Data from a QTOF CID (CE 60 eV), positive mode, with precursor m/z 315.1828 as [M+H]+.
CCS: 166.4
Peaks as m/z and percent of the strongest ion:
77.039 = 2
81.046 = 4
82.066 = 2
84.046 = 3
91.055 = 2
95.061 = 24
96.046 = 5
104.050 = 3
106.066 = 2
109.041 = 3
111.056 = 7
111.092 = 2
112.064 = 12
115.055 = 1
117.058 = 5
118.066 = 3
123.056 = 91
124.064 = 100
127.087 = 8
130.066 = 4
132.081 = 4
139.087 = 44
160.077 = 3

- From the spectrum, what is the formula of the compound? C17H22N4O2
- SMILES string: COc1c(CNC2CC(=O)N(c3ccccc3)C2)c(C)nn1C
